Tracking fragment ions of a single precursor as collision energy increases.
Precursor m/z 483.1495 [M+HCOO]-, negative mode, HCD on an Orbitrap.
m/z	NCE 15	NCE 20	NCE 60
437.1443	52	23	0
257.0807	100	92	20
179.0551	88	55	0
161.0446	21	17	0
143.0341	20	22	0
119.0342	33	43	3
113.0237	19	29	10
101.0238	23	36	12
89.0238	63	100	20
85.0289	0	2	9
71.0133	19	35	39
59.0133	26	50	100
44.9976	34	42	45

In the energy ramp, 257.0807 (C15H13O4-) starts as the base peak and 59.0133 (C2H3O2-) ends as it.
FRAGMENTS: 437.1443 C21H25O10-; 257.0807 C15H13O4-; 179.0551 C6H11O6-; 161.0446 C6H9O5-; 143.0341 C6H7O4-; 119.0342 C4H7O4-; 113.0237 C5H5O3-; 101.0238 C4H5O3-
FORMULA: C21H26O10
SMILES: Cc1cc(=O)c2c(O)c3c(cc2o1)OC(C)(C)C(OC1OC(CO)C(O)C(O)C1O)C3
NAME: sec-o-Glucosylhamaudol
